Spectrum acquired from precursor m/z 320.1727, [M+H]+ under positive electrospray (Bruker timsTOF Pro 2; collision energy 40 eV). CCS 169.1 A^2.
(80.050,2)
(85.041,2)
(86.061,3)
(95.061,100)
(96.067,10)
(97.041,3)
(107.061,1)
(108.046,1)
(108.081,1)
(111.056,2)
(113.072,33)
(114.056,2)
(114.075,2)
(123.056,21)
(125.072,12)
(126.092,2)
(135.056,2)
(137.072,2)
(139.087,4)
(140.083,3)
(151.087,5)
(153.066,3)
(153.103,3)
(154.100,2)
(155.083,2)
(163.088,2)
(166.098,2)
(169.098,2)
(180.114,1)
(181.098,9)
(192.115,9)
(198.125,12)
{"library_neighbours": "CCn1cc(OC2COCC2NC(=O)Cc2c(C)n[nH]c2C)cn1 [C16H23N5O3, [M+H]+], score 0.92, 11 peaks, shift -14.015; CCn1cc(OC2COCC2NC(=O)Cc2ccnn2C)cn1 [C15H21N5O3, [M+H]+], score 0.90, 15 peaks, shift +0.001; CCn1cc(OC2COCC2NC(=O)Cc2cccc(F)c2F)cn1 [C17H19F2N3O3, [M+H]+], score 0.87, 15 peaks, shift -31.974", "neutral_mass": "319.1644", "formula": "C15H21N5O3", "precursor_ion": "C15H22N5O3+", "smiles": "CCn1cc(OC2COCC2NC(=O)Cc2cnn(C)c2)cn1", "name": "N-[(3S,4S)-4-[(1-ethyl-1H-pyrazol-4-yl)oxy]oxolan-3-yl]-2-(1-methyl-1H-pyrazol-4-yl)acetamide"}
